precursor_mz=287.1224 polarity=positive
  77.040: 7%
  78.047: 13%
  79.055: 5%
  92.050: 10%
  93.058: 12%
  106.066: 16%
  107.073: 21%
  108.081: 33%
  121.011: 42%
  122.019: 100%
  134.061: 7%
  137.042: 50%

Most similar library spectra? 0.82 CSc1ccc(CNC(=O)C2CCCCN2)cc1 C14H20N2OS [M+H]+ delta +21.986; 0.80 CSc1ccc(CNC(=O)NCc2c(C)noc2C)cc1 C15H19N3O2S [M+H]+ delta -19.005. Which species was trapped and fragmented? [M+H]+. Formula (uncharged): C16H18N2OS. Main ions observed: 137.042 C8H9S+, 122.019 C7H6S+, 121.011 C7H5S+, 108.081 C7H10N+, 107.073 C7H9N+, 106.066 C7H8N+, 93.058 C6H7N+, 78.047 C6H6+. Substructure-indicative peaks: 77.040 = phenyl. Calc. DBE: 9. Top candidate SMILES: CSc1ccc(CNC(=O)Cc2ccncc2C)cc1. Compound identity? 2-(3-methylpyridin-4-yl)-N-{[4-(methylsulfanyl)phenyl]methyl}acetamide. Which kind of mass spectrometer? Bruker timsTOF Pro 2. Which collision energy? 60 eV. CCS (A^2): 175.2.
